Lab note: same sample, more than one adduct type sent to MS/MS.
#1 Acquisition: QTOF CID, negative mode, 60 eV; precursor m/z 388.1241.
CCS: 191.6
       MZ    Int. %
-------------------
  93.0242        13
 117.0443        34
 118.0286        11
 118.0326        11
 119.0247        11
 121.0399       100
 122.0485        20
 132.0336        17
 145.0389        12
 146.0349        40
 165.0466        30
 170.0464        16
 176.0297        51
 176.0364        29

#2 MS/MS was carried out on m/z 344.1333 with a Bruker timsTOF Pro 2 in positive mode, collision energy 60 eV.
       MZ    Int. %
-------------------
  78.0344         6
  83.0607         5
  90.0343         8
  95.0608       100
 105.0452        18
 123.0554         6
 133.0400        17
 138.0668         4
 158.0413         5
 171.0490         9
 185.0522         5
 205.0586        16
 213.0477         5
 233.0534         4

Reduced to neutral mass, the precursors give 343.1259 from 388.1241 as [M+HCOO]-, 343.1260 from 344.1333 as [M+H]+.
Formula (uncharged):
C14H16F3N5O2
Dominant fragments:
from the [M+HCOO]- precursor, 165.0466 C8H6FN2O-, 146.0349 C7H4N3O-, 121.0399 C6H5N2O-, 119.0247 C6H3N2O-, 117.0443 C7H5N2-
Proposed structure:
Cn1cc(CNC(=O)NCc2ccnc(OCC(F)(F)F)c2)cn1
